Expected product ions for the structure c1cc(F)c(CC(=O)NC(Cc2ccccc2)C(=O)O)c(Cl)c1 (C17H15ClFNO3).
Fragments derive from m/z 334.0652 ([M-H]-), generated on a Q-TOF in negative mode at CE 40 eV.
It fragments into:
166.0061; 17%,
164.0717; 91%,
147.0448; 100%,
103.0543; 39%,
91.0548; 3%,
72.0083; 4%
